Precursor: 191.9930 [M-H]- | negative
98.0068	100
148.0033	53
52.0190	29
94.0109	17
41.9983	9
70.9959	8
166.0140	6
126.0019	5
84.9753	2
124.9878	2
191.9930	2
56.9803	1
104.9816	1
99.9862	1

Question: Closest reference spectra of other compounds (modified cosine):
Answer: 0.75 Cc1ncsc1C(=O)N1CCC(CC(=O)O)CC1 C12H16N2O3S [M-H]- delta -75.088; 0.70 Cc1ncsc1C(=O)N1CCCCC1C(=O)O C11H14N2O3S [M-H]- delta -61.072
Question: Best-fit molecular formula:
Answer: C6H5F2NO2S
Question: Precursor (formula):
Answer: C6H4F2NO2S-
Question: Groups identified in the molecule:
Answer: carboxylic acid; thiazole
Question: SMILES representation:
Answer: Cc1csc(C(F)(F)C(=O)O)n1
Question: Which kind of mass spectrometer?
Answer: Orbitrap ID-X, MSn scans merged into one pseudo-MS2
Question: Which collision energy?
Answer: NCE 15/20/40/60 merged
